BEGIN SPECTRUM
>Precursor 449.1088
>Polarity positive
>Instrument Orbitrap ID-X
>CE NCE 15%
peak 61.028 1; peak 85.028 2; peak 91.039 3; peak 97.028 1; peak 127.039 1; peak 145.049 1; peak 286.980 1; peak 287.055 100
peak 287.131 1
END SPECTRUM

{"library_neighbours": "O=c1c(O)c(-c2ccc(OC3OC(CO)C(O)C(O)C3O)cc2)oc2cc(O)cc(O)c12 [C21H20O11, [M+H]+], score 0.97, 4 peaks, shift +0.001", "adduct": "[M+H]+", "formula": "C21H20O11", "neutral_losses": "C6H10O5 (an anhydrohexose) to 287.055", "class": "Phenylpropanoids and polyketides > Flavonoids > Flavonoid glycosides", "np_class": "Shikimates and Phenylpropanoids / Flavonoids / Flavonols", "groups": "phenol; alcohol; glycoside; benzene ring", "smiles": "O=c1c(OC2OC(CO)C(O)C(O)C2O)c(-c2ccc(O)cc2)oc2cc(O)cc(O)c12", "reported_from": "Camellia sinensis, Phaseolus vulgaris, Ginkgo biloba and 534 more"}
